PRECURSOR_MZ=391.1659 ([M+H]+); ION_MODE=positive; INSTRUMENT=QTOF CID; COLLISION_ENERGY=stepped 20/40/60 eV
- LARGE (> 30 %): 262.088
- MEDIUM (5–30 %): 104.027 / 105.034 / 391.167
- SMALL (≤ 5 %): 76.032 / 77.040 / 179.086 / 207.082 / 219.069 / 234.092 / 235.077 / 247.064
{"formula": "C23H22N2O4", "fragments": "262.088 C17H12NO2+; 247.064 C16H9NO2+; 105.034 C7H5O+; 104.027 C7H4O+", "diagnostic_ions": "105.034 = benzoyl", "smiles": "Cc1ccc(-c2cnc(-c3ccccc3C(=O)N3CCC(C(=O)O)CC3)o2)cc1"}
